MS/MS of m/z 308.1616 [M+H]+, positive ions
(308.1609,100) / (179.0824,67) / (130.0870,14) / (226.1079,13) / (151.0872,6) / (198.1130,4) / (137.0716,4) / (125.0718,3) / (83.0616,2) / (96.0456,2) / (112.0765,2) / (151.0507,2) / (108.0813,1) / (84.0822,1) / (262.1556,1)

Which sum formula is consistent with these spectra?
C15H21N3O4
What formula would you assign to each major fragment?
198.1130 C10H16NO3+, 179.0824 C9H11N2O2+, 151.0872 C8H11N2O+, 137.0716 C7H9N2O+, 130.0870 C6H12NO2+
Groups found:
carboxylic acid, amide, pyrrolidine
Assigned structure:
n1oc(CCCC(=O)N2CCC(C)(C(=O)O)C2)nc1C1CC1
Instrument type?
Bruker timsTOF Pro 2
CE:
20 eV
Collision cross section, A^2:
173.0
